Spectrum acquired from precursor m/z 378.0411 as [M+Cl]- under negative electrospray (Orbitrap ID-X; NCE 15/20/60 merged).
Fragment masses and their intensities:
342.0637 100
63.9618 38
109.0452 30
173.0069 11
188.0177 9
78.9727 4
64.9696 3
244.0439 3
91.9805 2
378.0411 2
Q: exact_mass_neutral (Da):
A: 343.0712
Q: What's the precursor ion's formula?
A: C15H18ClFNO3S2-
Q: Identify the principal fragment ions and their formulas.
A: 342.0637 C15H17FNO3S2-, 78.9727 HNO2S-, 64.9696 HO2S-, 63.9618 O2S-
Q: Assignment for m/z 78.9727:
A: HNO2S-
Q: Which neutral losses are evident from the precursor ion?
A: ClH (hydrogen chloride) to 342.0637
Q: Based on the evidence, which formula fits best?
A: C15H18FNO3S2
Q: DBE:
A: 7
Q: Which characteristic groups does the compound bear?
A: alcohol; sulfonamide; benzene ring; thiophene; aryl fluoride
Q: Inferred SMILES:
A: CC(O)(CNS(=O)(=O)Cc1cccc(F)c1)Cc1ccsc1
